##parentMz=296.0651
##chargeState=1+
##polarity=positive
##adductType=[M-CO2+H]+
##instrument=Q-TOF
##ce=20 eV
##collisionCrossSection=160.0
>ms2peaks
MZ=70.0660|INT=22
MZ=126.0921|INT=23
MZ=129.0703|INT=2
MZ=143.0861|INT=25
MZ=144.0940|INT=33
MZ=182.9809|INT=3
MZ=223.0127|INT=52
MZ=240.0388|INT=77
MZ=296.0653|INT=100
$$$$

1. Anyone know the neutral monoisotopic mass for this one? 339.0470
2. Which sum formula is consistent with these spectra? C15H18BrNO3
3. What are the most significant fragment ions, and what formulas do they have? 240.0388 C11H15BrN+, 223.0127 C11H12Br+, 144.0940 C11H12+
4. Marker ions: 70.0660 = pyrrolinium (proline/pyrrolidine immonium)
5. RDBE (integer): 7
6. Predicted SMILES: Cc1cc(Br)ccc1C1CCCN1C(=O)C(C)C(=O)O
